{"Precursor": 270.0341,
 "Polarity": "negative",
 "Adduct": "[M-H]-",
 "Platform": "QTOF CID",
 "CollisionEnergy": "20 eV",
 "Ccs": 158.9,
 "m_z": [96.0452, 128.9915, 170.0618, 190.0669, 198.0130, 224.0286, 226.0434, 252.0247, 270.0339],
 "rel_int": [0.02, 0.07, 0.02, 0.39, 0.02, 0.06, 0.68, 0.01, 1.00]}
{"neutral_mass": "271.0411", "precursor_ion": "C12H10ClFNO3-", "fragments": "226.0434 C11H10ClFNO-, 224.0286 C11H8ClFNO-, 190.0669 C11H9FNO-, 128.9915 C6H3ClF-", "neutral_losses": "CO2 (carbon dioxide) to 226.0434; CH2O2 (formic acid (or H2O + CO)) to 224.0286", "formula": "C12H11ClFNO3", "rdbe": "7", "groups": "carboxylic acid, amide, benzene ring, pyrrolidine, aryl fluoride, aryl chloride", "smiles": "O=C(O)C1CCCN1C(=O)c1ccc(F)c(Cl)c1", "name": "(2R)-1-(3-chloro-4-fluorobenzoyl)pyrrolidine-2-carboxylic acid"}
